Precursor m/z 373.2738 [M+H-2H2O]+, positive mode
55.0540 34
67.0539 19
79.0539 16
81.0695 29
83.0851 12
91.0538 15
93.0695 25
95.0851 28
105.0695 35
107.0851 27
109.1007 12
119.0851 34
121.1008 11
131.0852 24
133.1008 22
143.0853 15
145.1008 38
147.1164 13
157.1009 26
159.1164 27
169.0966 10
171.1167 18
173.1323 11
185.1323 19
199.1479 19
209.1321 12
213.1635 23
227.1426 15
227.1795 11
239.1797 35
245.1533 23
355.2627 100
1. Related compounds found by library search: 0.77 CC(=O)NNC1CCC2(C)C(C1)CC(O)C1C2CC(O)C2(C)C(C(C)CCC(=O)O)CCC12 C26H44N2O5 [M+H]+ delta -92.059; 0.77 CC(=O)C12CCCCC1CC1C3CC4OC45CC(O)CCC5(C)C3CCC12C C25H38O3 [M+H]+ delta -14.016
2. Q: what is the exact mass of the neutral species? 408.2876
3. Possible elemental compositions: C24H40O5 (+0.2 ppm), C17H40N6O3S (-1.5 ppm), C25H41FOS (+3.5 ppm), C17H37FN6O4 (+4.0 ppm); 15 CHNOPSFCl formulas within 5 ppm
4. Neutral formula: C24H40O5
5. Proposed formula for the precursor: C24H37O3+
6. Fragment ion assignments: 355.2627 C24H35O2+; 239.1797 C18H23+; 145.1008 C11H13+; 105.0695 C8H9+; 55.0540 C4H7+
7. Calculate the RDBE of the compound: 5
8. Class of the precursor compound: Bile acids, alcohols and derivatives
9. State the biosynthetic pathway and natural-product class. Terpenoids > Steroids
10. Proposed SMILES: CC(CCC(=O)O)C1CCC2C3C(O)CC4CC(O)CCC4(C)C3CC(O)C12C
11. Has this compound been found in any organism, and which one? Homo sapiens, Caenorhabditis elegans
12. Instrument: Orbitrap ID-X
13. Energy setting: stepped or merged NCE 20/30/60
